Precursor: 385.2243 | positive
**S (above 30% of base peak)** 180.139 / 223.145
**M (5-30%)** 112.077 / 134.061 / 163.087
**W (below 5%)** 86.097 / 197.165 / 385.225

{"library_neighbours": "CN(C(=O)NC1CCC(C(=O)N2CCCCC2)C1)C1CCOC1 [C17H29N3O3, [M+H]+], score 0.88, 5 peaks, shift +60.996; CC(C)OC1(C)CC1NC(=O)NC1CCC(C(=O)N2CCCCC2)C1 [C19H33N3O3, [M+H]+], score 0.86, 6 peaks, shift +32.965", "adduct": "[M+H]+", "formula": "C21H28N4O3", "precursor_ion": "C21H29N4O3+", "smiles": "O=C(NCCc1noc2ccccc12)NC1CCC(C(=O)N2CCCCC2)C1", "instrument": "Bruker timsTOF Pro 2", "collision_energy": "stepped 20/40/60 eV", "ccs": "200.1"}
